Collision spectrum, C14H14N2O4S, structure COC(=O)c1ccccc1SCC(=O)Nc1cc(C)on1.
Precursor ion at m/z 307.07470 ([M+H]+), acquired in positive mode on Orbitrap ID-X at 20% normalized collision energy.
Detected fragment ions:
mz,intensity
99.05520,100
111.05524,17
125.03461,4
148.02156,12
149.02939,2
167.01628,17
181.03195,39
188.04045,3
189.04808,2
229.04330,3
231.05908,29
233.03833,48
247.05389,6
257.03830,4
275.04910,8
